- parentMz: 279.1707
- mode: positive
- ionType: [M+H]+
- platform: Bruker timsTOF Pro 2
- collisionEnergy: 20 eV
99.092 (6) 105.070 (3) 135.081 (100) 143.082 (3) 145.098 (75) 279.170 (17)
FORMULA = C15H22N2O3
SMILES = COc1cccc(C(C)N2CCN(CC(=O)O)CC2)c1
